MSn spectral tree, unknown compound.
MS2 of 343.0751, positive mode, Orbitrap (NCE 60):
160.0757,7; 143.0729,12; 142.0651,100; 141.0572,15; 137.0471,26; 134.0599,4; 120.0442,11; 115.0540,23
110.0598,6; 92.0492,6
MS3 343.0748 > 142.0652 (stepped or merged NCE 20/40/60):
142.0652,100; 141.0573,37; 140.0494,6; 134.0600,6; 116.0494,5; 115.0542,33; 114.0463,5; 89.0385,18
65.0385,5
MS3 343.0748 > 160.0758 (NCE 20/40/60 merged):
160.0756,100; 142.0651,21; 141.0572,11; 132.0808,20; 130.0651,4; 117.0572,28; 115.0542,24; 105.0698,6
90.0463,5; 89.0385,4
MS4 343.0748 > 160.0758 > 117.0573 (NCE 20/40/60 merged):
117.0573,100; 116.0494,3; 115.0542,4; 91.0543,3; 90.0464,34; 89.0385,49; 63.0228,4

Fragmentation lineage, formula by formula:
C17H15N2O4S+ -(C7H7NO4S)-> C10H8N+
{"adduct": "[M+H]+", "formula": "C17H14N2O4S", "smiles": "Cc1cc(S(=O)(=O)Nc2cccc(C(=O)O)c2)c2ncccc2c1"}
